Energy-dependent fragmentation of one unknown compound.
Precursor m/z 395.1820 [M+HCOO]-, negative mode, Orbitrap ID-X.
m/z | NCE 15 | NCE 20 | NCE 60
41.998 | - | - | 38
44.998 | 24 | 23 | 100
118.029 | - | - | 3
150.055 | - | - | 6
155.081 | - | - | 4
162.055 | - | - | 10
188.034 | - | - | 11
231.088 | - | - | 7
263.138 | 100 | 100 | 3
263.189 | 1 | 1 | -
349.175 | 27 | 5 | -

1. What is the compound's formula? C18H26N2O5
2. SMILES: COC(=O)CCNC(=O)C(CC(C)C)NC(=O)c1ccc(OC)cc1
